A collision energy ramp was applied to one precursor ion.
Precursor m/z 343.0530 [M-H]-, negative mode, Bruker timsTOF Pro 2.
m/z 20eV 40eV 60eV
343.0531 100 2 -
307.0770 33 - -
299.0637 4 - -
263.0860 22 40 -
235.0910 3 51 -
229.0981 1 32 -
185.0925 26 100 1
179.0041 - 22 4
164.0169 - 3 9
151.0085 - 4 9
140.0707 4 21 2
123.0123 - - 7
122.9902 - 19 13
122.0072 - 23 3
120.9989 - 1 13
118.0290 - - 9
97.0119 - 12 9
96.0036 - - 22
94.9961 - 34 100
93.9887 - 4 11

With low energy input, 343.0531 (C14H16ClN2O4S-) is the prominent product ion; with high energy input, 94.9961 (C5H3S-) is.
FRAGMENTS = 307.0770 C14H15N2O4S-; 263.0860 C13H15N2O2S-; 235.0910 C12H15N2OS-; 185.0925 C8H13N2O3-; 140.0707 C7H10NO2-; 122.9902 C6H3OS-; 122.0072 C6H4NS-; 120.9989 C6H3NS-
FORMULA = C14H17ClN2O4S
SMILES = O=C(O)CN1CCCCC(NC(=O)Cc2ccc(Cl)s2)C1=O
